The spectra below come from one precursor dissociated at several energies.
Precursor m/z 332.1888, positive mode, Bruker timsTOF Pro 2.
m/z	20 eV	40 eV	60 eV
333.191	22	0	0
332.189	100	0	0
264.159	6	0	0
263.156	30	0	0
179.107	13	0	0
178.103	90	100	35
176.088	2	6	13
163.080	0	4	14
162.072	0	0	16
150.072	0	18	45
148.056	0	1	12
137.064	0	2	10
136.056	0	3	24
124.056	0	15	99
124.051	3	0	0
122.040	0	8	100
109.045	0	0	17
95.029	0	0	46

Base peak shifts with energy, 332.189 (C17H23FN5O+) first, then 122.040 (C7H5FN+) at the top of the ramp.
Question: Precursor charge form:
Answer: [M+H]+
Question: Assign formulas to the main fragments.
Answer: 263.156 C15H20FN2O+, 178.103 C11H13FN+, 176.088 C11H11FN+, 163.080 C10H10FN+, 162.072 C10H9FN+, 150.072 C9H9FN+, 148.056 C9H7FN+, 137.064 C8H8FN+
Question: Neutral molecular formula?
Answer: C17H22FN5O
Question: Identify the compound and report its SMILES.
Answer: CN(C(=O)CCn1cncn1)C1CCN(c2ccc(F)cc2)CC1
